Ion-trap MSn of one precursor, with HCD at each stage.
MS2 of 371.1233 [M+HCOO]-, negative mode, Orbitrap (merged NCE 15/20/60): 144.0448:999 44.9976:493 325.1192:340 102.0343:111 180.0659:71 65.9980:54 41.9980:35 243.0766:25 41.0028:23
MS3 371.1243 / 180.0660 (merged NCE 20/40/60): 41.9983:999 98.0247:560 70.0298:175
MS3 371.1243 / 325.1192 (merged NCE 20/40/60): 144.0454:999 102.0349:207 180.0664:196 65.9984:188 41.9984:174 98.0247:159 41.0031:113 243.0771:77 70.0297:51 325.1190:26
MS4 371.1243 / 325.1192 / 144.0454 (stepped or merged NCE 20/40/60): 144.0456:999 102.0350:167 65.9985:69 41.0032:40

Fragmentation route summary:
C19H19N2O6-, minus C10H9NO3 gives C9H10NO3-
C19H19N2O6-, minus CH2O2 gives C18H17N2O4-, minus C9H11NO3 gives C9H6NO-
What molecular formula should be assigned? C18H18N2O4
What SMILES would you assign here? CC(O)(CNC(=O)c1cc(-c2ccccc2)on1)Cc1ccco1
